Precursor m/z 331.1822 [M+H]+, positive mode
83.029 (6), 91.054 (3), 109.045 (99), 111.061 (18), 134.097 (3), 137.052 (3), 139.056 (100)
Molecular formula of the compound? C19H23FN2O2
Can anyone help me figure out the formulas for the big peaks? 139.056 C8H8FO+; 111.061 C7H8F+; 109.045 C7H6F+
Which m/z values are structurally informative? 109.045 = fluorobenzyl; 91.054 = benzyl/tropylium
Substructure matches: amide, methoxy, tertiary amine, benzene ring, aryl fluoride
SMILES: COc1ccc(F)cc1CN(C)CC(=O)Nc1cccc(C)c1C
Which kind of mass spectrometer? Bruker timsTOF Pro 2
Collision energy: 40 eV
CCS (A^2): 176.3
